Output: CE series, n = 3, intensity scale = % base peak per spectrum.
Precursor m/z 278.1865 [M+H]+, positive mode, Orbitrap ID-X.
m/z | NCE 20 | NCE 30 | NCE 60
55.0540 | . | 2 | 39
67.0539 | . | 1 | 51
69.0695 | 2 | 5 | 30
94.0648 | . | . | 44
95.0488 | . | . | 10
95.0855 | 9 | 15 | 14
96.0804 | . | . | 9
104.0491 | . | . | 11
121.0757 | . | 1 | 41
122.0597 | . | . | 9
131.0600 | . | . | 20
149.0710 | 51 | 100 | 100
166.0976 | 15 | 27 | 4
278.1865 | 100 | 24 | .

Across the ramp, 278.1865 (C15H24N3O2+) is the base peak at the low end and 149.0710 (C8H9N2O+) at the high end.
What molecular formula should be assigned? C15H23N3O2. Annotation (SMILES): CC(C)c1ncncc1C(=O)NC1CCOC(C)(C)C1.
